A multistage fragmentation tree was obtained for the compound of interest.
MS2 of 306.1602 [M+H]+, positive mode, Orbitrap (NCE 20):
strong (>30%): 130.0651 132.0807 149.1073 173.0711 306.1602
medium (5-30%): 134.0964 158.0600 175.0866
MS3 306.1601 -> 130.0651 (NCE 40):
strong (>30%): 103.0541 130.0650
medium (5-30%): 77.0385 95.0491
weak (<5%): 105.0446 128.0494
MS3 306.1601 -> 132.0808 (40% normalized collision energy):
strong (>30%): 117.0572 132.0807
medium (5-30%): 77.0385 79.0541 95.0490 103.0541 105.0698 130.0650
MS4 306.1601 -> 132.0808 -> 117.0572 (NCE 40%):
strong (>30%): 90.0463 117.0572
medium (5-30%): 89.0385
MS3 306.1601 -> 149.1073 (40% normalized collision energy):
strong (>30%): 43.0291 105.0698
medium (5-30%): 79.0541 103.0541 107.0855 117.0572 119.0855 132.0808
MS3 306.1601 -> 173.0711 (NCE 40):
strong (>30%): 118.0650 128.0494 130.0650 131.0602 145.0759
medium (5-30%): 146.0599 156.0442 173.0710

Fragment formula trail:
C19H20N3O+ -(C10H12N2O)-> C9H8N+
C19H20N3O+ -(C10H10N2O)-> C9H10N+ -(CH3)-> C8H7N+
C19H20N3O+ -(C10H7NO)-> C9H13N2+
C19H20N3O+ -(C9H11N)-> C10H9N2O+
1. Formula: C19H19N3O
2. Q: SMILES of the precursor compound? Cc1ccc(C=NNC(=O)Cc2c[nH]c3ccccc23)c(C)c1
